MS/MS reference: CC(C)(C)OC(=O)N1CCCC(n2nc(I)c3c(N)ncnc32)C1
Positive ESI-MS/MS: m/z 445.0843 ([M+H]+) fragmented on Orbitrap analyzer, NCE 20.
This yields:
445.084: 0.80
389.022: 1.00
345.031: 0.91
261.959: 0.10
84.080: 0.06
